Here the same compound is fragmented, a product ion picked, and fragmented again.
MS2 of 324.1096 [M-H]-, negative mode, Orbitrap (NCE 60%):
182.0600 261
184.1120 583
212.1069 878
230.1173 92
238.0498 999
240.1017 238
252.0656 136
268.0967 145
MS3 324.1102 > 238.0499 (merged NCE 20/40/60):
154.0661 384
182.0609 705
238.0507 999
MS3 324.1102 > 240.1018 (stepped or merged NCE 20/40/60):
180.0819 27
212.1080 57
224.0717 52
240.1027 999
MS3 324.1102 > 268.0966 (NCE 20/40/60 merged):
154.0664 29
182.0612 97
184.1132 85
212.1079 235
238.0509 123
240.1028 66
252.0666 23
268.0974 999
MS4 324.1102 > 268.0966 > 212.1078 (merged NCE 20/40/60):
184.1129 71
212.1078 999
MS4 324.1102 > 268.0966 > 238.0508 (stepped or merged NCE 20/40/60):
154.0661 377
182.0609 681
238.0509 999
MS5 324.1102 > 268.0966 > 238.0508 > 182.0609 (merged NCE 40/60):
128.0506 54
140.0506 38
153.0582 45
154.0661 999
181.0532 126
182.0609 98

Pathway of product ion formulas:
C16H14N5O3- -(C2H6N4)-> C14H8NO3-
C16H14N5O3- -(CN4O)-> C15H14NO2-
formula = C16H15N5O3
smiles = CC1n2c(=O)c(C(=O)c3nn[nH]n3)c(O)c3cccc(c32)C1(C)C
